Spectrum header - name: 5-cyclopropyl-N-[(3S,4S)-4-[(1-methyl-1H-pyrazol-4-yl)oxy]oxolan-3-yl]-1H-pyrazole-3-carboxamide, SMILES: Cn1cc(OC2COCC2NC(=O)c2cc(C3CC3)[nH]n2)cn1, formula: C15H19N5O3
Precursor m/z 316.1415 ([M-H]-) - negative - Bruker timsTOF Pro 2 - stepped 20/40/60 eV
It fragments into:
218.094 999 C11H12N3O2-
97.039 154
136.052 116 C6H6N3O-
107.062 103 C6H7N2-
188.084 93 C10H10N3O-
270.125 58
82.028 40
CCS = 183.6
